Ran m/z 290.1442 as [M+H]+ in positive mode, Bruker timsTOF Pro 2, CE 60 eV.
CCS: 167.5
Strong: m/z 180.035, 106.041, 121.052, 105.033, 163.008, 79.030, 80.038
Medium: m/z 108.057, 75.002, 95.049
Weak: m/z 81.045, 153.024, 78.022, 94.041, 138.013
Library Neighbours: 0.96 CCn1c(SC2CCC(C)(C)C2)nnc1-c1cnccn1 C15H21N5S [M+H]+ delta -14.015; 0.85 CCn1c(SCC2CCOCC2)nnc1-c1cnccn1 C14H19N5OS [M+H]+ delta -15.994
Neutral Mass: 289.1361
Formula: C14H19N5S
Fragments: 180.035 C6H6N5S+; 163.008 C6H3N4S+; 95.049 C4H5N3+; 94.041 C4H4N3+; 81.045 C4H5N2+; 80.038 C4H4N2+; 79.030 C4H3N2+; 78.022 C4H2N2+
Smiles: CCn1c(SC2CCC(C)C2)nnc1-c1cnccn1
